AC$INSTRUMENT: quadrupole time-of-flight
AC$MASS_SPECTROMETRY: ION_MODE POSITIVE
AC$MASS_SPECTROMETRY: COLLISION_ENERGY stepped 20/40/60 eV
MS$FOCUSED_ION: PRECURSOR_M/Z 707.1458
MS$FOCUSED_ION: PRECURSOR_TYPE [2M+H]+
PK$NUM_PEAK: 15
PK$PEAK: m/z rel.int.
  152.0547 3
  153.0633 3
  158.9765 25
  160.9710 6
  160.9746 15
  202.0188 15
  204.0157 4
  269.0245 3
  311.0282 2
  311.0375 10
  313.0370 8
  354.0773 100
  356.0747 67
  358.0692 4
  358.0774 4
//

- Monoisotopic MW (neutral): 353.0698
- What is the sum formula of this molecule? C16H17Cl2N3O2
- Give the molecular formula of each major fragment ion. 269.0245 C12H11Cl2N2O+, 158.9765 C7H5Cl2+
- Rings/DBs: 9
- Annotation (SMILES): CC(N)CC(=O)Nc1ccc(=O)n(Cc2ccc(Cl)c(Cl)c2)c1
